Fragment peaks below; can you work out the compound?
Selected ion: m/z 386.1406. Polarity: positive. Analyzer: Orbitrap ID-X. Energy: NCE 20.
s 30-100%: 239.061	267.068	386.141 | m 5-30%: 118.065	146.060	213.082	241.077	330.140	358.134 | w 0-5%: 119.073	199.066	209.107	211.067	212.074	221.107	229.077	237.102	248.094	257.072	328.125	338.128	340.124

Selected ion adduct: [M+H]+
Assigned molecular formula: C22H16FN5O
Translate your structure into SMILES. O=C(c1nnn(-c2ccccc2F)c1-c1ccccn1)N1CCc2ccccc21
